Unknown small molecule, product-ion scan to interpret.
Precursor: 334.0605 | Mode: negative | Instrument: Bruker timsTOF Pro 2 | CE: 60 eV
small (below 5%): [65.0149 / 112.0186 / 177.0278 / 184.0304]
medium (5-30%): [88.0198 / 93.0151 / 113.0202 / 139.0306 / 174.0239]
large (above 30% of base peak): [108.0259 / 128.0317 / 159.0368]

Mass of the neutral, [M-H]- basis: 334.0605 + 1.0073 = 335.0678 Da
Q: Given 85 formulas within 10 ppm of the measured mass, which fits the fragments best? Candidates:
C14H6FN9O -0.5 ppm, 100%
C16H9F4N3O -1.2 ppm, 100%
C19H8F3N3 +2.2 ppm, 100%
C9H6F5N9 +3.4 ppm, 100%
The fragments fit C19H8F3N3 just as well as C16H9F4N3O, but the true formula is C16H9F4N3O (-1.2 ppm, RDBE 12).
Breaking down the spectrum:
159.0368 C9H4FN2-, loss of C7H4F3NO
139.0306 C9H3N2-, loss of C7H5F4NO
128.0317 C6H4F2N-, loss of C10H4F2N2O
108.0259 C6H3FN-, loss of C10H5F3N2O
88.0198 C6H2N-, loss of C10H6F4N2O
Matched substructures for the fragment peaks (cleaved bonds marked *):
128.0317 *Nc1cc(F)ccc1F
Pretty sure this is 1-(2,4-difluorophenyl)-N-(2,5-difluorophenyl)-1H-pyrazole-4-carboxamide, C16H9F4N3O, SMILES O=C(Nc1cc(F)ccc1F)c1cnn(-c2ccc(F)cc2F)c1.
